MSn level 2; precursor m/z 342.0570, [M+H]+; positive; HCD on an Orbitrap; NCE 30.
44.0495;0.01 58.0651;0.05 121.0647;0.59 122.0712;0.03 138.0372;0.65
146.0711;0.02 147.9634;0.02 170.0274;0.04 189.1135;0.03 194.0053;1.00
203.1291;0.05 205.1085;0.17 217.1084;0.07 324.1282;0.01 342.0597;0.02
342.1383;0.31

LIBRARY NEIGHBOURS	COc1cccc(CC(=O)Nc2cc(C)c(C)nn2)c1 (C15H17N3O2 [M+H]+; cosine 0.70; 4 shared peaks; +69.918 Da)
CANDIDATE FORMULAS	C13H15N3O4S2 (-2.0 ppm), C15H16ClNO4S (+2.5 ppm), C8H18F2NO7PS (-3.6 ppm), C17H7N7S (+4.0 ppm); 52 CHNOPSFCl formulas within 5 ppm
FORMULA	C13H15N3O4S2
